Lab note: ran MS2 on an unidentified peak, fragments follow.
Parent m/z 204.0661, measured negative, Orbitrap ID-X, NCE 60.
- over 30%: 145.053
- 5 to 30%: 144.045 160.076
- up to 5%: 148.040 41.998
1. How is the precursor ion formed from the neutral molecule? [M-H]-
2. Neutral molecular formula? C11H11NO3
3. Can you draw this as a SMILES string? CC1(C)C(=O)Nc2cc(C(=O)O)ccc21
